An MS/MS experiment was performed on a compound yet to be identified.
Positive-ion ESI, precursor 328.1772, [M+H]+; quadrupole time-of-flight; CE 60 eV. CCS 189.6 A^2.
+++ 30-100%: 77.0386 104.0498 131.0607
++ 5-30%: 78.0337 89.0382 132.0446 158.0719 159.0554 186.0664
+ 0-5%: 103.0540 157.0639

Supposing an [M+H]+ ion, M works out to 328.1772 - 1.0073 = 327.1699 Da.
Formula: C17H21N5O2, +1.2 ppm, RDBE 10 (one of 30 candidates at 10 ppm).
Assigned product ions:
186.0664 C10H8N3O+, loss of C7H14N2O
132.0446 C8H6NO+, loss of C9H16N4O
104.0498 C7H6N+, loss of C10H16N4O2
78.0337 C5H4N+, loss of C12H18N4O2
77.0386 C6H5+, loss of C11H17N5O2; phenyl
Solution: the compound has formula C17H21N5O2 and SMILES Cc1cc(C(=O)N2CC3OCCN(C)C3C2)ccc1-n1cncn1.
